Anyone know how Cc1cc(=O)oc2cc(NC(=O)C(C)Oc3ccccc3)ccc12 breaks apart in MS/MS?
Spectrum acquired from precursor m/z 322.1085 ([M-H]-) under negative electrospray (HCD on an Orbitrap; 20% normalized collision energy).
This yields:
93.034, 18 C6H5O-; 175.039, 70; 228.066, 10 C13H10NO3-; 250.087, 71 C16H12NO2-; 322.108, 100 C19H16NO4-
